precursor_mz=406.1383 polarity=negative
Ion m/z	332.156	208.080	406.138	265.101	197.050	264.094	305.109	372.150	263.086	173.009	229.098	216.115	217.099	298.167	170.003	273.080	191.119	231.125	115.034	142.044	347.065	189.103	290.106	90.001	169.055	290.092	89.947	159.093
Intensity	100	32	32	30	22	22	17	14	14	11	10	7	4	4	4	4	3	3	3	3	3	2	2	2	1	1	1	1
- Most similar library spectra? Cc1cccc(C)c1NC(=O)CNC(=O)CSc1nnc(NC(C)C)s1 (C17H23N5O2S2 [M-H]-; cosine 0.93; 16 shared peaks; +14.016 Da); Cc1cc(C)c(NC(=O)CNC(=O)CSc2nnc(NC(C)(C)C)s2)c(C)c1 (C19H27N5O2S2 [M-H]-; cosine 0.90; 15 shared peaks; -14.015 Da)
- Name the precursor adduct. [M-H]-
- Possible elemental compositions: C11H27Cl2N7O5 (+1.2 ppm), C18H25N5O2S2 (+1.5 ppm), C11H24ClF2N7O5 (-9.8 ppm); 147 CHNOPSFCl formulas within 10 ppm
- Top-ranked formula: C18H25N5O2S2
- Major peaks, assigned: 265.101 C13H17N2O2S-; 263.086 C13H15N2O2S-; 217.099 C12H13N2O2-
- How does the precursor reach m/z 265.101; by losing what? C5H7N3S
- Total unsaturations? 9
- Suggested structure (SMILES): Cc1cc(C)c(NC(=O)CNC(=O)CSc2nnc(NC(C)C)s2)c(C)c1
- MS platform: Bruker timsTOF Pro 2
- Which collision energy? 20 eV
- CCS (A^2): 193.7
